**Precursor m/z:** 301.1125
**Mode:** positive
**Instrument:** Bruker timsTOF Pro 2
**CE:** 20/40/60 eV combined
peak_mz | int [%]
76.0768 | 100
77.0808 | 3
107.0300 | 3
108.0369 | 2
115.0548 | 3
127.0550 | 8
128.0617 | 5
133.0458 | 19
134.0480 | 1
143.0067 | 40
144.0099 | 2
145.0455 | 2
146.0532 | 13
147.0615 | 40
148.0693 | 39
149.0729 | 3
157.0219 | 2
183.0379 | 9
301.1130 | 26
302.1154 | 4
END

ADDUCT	[M+H]+
FORMULA	C14H18ClFN2O2
PRECURSOR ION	C14H19ClFN2O2+
SMILES	CN(CCO)C(=O)NC1CC(c2ccc(F)c(Cl)c2)C1
